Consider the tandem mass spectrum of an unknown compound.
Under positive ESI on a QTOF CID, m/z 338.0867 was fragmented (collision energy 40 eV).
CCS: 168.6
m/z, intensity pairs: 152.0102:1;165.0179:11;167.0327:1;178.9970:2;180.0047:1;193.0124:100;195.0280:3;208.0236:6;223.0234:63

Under [M+H]+, neutral M equals 338.0867 - 1.0073 = 337.0794 Da.
Accurate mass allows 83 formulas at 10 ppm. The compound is C16H16FNO4S (+3.0 ppm, 9 rings plus double bonds).
Diagnostic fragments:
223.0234 C11H8FO2S+, loss of C5H9NO2
208.0236 C10H7FNOS+, loss of C6H10O3
195.0280 C10H8FOS+, loss of C6H9NO3
193.0124 C10H6FOS+, loss of C6H11NO3
Confirmed: COC(=O)c1sc2cccc(F)c2c1CNC(=O)C1CCCO1 (C16H16FNO4S).
